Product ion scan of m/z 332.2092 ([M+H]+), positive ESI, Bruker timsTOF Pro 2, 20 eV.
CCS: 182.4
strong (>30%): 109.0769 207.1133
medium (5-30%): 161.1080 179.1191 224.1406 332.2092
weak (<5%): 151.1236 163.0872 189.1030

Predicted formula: C17H25N5O2
Canonical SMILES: CCn1cc(C(=O)NC(C)c2ccn(C)n2)c(C2CCOCC2)n1
